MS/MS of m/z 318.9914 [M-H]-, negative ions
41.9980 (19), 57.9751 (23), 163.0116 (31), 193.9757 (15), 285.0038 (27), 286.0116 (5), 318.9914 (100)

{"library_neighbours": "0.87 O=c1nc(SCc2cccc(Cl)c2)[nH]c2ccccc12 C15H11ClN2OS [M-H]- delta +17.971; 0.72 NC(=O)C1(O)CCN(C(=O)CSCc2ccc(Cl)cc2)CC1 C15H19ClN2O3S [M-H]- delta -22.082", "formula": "C12H8ClF3N2OS", "groups": "thioether; benzene ring; pyrimidine; trifluoromethyl; aryl chloride", "smiles": "O=c1cc(C(F)(F)F)[nH]c(SCc2ccc(Cl)cc2)n1", "instrument": "Orbitrap ID-X", "collision_energy": "NCE 20/45/60 merged"}
